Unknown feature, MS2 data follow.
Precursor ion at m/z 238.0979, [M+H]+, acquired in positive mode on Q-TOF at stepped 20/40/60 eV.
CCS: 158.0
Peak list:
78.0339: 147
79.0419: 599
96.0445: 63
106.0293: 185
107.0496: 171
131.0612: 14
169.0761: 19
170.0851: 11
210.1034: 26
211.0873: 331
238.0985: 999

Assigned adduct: [M+H]+. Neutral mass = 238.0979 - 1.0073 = 237.0906 Da.
Only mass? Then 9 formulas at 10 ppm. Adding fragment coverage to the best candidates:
C6H13ClFN7 +0.5 ppm, 72%
C14H11N3O +1.7 ppm, 100%
C11H12FN3O2 -3.1 ppm, 76%
C12H16NO2P -5.2 ppm, 74%
C13H16ClNO -6.0 ppm, 74%
Chosen: C14H11N3O. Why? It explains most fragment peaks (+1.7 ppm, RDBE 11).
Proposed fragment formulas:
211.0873 C13H11N2O+, loss of hydrogen cyanide (CHN)
106.0293 C6H4NO+, loss of C8H8N2
79.0419 C5H5N+, loss of C9H7N2O
78.0339 C5H4N+, loss of C9H8N2O
Structure: N#CCc1ccc(NC(=O)c2ccncc2)cc1 (C14H11N3O).
